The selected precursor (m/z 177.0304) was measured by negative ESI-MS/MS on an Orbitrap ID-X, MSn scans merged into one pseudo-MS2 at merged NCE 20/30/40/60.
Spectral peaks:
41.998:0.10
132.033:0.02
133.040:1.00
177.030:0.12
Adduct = [M-H]-
Formula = C8H6N2O3
Fragments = 133.040 C7H5N2O-, 41.998 CNO-
Diagnostic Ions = 41.998 = cyanate
Smiles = O=C(O)c1ccc2[nH]c(=O)[nH]c2c1
